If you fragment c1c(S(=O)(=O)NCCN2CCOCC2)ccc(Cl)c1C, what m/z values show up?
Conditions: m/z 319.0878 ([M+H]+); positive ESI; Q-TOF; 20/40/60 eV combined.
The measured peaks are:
70.065 10
84.081 5
89.039 8
99.000 4
100.076 21
114.092 48
125.016 41
153.022 3
188.978 9
232.020 6
319.089 100
